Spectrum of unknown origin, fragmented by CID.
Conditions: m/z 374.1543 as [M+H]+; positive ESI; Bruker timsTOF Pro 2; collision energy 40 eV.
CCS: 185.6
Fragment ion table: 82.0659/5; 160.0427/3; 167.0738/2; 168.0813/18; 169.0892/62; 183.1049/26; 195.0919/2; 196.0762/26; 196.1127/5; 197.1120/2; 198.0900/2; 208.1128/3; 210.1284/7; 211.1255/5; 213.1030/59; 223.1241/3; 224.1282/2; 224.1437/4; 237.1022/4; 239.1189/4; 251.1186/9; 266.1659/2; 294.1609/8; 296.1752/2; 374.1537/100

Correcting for [M+H]+, the parent compound comes out at 374.1543 - 1.0073 = 373.1470 Da.
Of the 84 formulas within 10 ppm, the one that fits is C19H23N3O3S (+2.7 ppm, RDBE 10).
Assigned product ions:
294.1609 C18H20N3O+, loss of CH4O2S
251.1186 C16H15N2O+, loss of C3H9NO2S
213.1030 C13H13N2O+, loss of C6H11NO2S
196.0762 C13H10NO+, loss of C6H14N2O2S
168.0813 C12H10N+, loss of C7H14N2O3S
Annotation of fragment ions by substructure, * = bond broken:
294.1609 *N1CCC(NC(=O)c2cc(C3CC3)nc3ccccc23)CC1
213.1030 *NC(=O)c1cc(C2CC2)nc2ccccc12
196.0762 *C(=O)c1cc(C2CC2)nc2ccccc12
168.0813 *c1cc(C2CC2)nc2ccccc12
The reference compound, CS(=O)(=O)N1CCC(NC(=O)c2cc(C3CC3)nc3ccccc23)CC1, has the formula C19H23N3O3S.
